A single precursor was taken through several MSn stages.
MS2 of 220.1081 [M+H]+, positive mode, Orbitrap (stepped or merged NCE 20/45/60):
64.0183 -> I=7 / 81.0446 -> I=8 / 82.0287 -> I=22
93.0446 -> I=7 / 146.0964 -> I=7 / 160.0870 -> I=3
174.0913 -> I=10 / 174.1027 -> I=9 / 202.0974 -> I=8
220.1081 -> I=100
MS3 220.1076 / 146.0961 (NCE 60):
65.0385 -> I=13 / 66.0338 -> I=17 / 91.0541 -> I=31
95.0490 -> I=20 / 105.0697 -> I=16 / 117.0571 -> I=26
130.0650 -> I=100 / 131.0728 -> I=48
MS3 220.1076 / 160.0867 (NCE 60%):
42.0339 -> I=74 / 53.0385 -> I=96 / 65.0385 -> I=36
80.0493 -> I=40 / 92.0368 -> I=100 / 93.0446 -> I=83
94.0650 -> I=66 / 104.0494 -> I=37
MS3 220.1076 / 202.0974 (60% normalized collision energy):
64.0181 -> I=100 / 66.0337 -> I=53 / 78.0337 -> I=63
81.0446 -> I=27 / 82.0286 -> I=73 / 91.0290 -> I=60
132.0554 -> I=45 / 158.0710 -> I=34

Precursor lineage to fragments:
C11H14N3O2+, minus C2H4O2 gives C9H10N3+
C11H14N3O2+, minus H2O gives C11H12N3O+
1. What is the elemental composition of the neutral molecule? C11H13N3O2
2. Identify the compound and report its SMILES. Cc1ccc(C)n1-c1c(C(=O)O)cnn1C
3. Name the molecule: 5-(2,5-dimethyl-1H-pyrrol-1-yl)-1-methyl-1H-pyrazole-4-carboxylic acid
